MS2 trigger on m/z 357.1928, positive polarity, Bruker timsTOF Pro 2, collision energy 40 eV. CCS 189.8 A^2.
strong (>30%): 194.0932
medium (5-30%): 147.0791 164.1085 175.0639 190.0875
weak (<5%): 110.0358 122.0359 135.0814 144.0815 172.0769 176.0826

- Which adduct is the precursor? [M+H]+
- Molecular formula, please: C19H24N4O3
- What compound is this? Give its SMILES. COc1cccc2c1CCN(C(=O)Nc1ccnn1CC1CCOC1)C2
